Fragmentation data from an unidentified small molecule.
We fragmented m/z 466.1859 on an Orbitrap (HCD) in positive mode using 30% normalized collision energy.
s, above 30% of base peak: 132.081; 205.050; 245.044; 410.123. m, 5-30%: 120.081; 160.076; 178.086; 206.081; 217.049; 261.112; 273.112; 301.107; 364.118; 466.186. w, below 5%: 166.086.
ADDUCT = [M+H]+
PRECURSOR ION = C26H28NO7+
FORMULA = C26H27NO7
SMILES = Cc1cc(=O)oc2c3c(cc(OCC(=O)NC(Cc4ccccc4)C(=O)O)c12)OC(C)(C)CC3
